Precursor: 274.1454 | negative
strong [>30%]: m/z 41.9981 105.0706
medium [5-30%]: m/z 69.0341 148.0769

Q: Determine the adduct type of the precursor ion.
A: [M-H]-
Q: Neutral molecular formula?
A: C16H21NO3
Q: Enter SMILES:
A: Cc1cccc(C(=O)N2CCC(CC(=O)O)CC2)c1C
Q: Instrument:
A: Orbitrap ID-X
Q: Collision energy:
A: NCE 60
